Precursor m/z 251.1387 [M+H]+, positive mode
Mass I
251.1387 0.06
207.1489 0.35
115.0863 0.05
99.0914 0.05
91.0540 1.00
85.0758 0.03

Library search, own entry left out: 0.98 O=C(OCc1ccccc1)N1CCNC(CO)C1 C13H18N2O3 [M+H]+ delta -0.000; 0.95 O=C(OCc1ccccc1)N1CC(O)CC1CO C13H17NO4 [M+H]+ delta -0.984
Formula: C13H18N2O3
Compound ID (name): Benzyl 2-(hydroxymethyl)piperazine-1-carboxylate
Propose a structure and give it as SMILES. O=C(OCc1ccccc1)N1CCNCC1CO
MS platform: Orbitrap ID-X
CE: 20% (normalized)
